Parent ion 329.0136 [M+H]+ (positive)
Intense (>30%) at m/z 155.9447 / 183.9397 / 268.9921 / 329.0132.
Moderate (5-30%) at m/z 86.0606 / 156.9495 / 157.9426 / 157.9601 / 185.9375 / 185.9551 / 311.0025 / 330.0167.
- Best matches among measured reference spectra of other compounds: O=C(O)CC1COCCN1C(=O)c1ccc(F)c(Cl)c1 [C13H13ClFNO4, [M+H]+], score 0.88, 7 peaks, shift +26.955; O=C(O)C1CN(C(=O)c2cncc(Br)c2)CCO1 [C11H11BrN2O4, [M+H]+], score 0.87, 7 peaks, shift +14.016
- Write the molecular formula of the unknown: C12H13BrN2O4
- Major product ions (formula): 268.9921 C10H10BrN2O2+; 185.9551 C6H5BrNO+; 183.9397 C6H3BrNO+; 155.9447 C5H3BrN+; 86.0606 C4H8NO+
- Putative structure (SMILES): O=C(O)CC1COCCN1C(=O)c1cncc(Br)c1
- Instrument: Bruker timsTOF Pro 2
- CE: stepped 20/40/60 eV
- Collision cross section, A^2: 165.9
